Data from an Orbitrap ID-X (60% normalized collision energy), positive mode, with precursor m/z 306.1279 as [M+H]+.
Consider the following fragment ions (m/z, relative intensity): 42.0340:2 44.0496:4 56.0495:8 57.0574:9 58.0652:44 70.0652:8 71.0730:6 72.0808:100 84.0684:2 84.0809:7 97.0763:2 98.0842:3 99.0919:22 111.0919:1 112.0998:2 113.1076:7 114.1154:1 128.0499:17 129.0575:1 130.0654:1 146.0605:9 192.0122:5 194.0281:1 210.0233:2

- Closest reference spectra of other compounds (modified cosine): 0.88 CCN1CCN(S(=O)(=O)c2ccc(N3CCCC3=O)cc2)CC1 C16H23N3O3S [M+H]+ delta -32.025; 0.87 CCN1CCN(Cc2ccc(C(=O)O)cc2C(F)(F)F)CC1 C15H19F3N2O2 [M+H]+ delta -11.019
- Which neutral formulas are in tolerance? C13H13F2N7 (+1.9 ppm), C12H17F6NO (-2.7 ppm), C15H19N3O2S (+2.7 ppm); 21 CHNOPSFCl formulas within 5 ppm
- Elemental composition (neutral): C15H19N3O2S
- What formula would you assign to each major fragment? 128.0499 C9H6N+, 99.0919 C5H11N2+, 72.0808 C4H10N+, 58.0652 C3H8N+, 57.0574 C3H7N+
- Give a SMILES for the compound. CCN1CCN(S(=O)(=O)c2cccc3cccnc23)CC1
